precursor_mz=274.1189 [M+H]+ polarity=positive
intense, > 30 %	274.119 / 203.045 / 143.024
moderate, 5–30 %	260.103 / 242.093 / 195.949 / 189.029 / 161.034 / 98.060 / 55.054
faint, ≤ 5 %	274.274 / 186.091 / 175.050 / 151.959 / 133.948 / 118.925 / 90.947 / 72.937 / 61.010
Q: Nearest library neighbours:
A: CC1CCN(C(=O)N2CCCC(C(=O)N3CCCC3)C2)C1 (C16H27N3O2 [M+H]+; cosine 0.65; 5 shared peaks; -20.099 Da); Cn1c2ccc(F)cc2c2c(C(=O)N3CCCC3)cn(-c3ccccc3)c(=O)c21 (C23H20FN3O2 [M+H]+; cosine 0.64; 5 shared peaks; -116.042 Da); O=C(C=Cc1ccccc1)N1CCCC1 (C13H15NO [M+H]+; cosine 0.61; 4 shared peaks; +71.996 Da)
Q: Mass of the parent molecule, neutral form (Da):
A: 273.1113
Q: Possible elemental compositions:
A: C14H15N3O3 (+1.0 ppm), C10H19F3NO2P (+3.9 ppm), C11H22ClF2NS (-4.9 ppm); 12 CHNOPSFCl formulas within 5 ppm
Q: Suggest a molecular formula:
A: C14H15N3O3
Q: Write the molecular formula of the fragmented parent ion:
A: C14H16N3O3+
Q: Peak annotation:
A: 203.045 C10H7N2O3+; 189.029 C9H5N2O3+; 143.024 C8H3N2O+
Q: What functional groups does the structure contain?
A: ester; amide; methoxy; benzene ring; pyrrolidine; pyrazole
Q: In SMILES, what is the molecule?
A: COC(=O)c1n[nH]c2ccc(C(=O)N3CCCC3)cc12
Q: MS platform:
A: Orbitrap ID-X
Q: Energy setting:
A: NCE 20/30/60 merged
